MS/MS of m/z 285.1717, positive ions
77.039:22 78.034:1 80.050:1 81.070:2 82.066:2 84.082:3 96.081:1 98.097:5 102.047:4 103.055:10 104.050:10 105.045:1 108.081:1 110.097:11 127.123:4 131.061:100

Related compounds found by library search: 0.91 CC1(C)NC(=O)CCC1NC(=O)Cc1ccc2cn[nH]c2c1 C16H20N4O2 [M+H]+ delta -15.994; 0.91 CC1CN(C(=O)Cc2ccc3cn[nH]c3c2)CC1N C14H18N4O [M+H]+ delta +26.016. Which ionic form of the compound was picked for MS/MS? [M+H]+. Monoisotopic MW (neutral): 284.1637. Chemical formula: C16H20N4O. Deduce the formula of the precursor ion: C16H21N4O+. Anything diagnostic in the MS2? 84.082 = tetrahydropyridinium (piperidine type), 77.039 = phenyl. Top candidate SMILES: O=C(Cc1ccc2cn[nH]c2c1)N1CCCC2CNCC21. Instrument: Bruker timsTOF Pro 2. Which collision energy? 60 eV. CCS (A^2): 170.1.
